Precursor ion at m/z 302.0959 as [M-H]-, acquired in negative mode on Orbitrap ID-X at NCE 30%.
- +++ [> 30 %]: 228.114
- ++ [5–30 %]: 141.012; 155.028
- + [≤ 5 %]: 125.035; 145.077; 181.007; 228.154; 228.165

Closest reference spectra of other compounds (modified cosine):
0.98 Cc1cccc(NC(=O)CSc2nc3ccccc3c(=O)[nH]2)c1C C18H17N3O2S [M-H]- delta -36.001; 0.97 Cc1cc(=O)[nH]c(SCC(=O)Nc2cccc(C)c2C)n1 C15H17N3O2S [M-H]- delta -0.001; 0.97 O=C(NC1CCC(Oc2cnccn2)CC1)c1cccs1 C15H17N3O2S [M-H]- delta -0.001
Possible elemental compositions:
C17H18ClNO2 (+1.9 ppm), C15H17N3O2S (-3.2 ppm), C13H11F2N7 (-4.0 ppm), C15H14F5N (-4.8 ppm); 22 CHNOPSFCl formulas within 5 ppm
Neutral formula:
C15H17N3O2S
Precursor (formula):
C15H16N3O2S-
Proposed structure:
Cc1ccc(C)c(NC(=O)CSc2nc(=O)cc(C)[nH]2)c1
